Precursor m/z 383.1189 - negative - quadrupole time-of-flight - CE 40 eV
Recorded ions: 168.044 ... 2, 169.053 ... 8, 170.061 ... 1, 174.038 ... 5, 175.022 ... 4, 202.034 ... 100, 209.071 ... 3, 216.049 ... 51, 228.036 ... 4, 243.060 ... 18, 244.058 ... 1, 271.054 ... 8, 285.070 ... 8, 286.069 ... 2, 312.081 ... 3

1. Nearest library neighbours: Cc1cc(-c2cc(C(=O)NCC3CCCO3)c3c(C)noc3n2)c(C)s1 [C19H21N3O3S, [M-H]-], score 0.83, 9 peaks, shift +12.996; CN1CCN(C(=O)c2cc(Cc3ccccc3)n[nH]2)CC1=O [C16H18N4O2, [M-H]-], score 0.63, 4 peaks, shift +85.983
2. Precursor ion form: [M-H]-
3. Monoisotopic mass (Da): 384.1256
4. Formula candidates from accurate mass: C19H20N4O3S (+1.5 ppm), C16H18F6N2O2 (-2.8 ppm), C17H25N2O4PS (-2.8 ppm), C11H24F4N4O2S2 (-3.9 ppm); 133 CHNOPSFCl formulas within 10 ppm
5. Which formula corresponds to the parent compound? C19H20N4O3S
6. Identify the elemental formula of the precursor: C19H19N4O3S-
7. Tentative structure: CC(=O)N1CC(NC(=O)c2cc(-c3cc(C)sc3C)nc3onc(C)c23)C1
